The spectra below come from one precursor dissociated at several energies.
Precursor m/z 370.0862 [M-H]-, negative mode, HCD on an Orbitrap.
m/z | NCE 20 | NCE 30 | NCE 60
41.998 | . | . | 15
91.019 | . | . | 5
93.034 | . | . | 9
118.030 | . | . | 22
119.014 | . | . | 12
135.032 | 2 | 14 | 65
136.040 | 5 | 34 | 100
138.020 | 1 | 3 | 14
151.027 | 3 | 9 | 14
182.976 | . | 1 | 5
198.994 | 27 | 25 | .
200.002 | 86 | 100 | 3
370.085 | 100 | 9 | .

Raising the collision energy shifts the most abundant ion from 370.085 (C18H16N3O4S-) to 136.040 (C7H6NO2-).
{"fragments": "200.002 C7H6NO4S-, 198.994 C7H5NO4S-, 136.040 C7H6NO2-, 135.032 C7H5NO2-, 119.014 C7H3O2-, 118.030 C7H4NO-, 41.998 CNO-", "formula": "C18H17N3O4S", "smiles": "NC(=O)c1cc(S(=O)(=O)Nc2ccc3cc(C4CC4)[nH]c3c2)ccc1O", "name": "CD73-IN-1"}
